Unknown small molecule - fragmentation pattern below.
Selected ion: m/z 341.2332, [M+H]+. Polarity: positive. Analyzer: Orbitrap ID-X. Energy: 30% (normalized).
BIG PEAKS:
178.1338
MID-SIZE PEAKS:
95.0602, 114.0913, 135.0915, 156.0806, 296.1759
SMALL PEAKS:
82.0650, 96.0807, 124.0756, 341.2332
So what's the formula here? C20H28N4O. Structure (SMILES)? CC(C)c1ccccc1NC(=O)CN1CCC(Cc2cnn(C)c2)C1.
